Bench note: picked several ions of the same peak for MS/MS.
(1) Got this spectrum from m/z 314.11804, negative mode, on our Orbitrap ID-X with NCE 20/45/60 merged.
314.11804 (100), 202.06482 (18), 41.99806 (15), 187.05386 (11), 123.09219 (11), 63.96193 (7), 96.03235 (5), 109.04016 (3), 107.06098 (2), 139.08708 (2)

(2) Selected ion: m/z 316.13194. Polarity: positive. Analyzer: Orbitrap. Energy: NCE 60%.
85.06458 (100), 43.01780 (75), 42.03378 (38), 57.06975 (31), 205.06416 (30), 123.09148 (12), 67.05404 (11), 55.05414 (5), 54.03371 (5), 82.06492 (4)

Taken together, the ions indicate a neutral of 315.1253 from 314.11804 as [M-H]-, 315.1247 from 316.13194 as [M+H]+.
formula: C13H21N3O4S
fragments: from the [M-H]- precursor, 202.06482 C7H12N3O2S-, 187.05386 C7H11N2O2S-, 123.09219 C7H11N2-, 63.96193 O2S-, 41.99806 CNO-
smiles: CC(C)c1nc(S(=O)(=O)NC(=O)C2OCCC2C)cn1C
